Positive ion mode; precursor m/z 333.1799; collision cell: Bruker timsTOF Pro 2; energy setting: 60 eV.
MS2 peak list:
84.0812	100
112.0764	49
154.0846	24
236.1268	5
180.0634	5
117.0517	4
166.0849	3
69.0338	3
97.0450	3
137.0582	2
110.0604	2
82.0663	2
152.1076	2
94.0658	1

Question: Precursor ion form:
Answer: [M+H]+
Question: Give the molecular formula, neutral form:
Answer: C16H23F3N2O2
Question: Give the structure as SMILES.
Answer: O=C(C1CC1)N1CCCC(C(=O)N2CCCC(C(F)(F)F)C2)C1
Question: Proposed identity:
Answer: 1-(1-cyclopropanecarbonylpiperidine-3-carbonyl)-3-(trifluoromethyl)piperidine
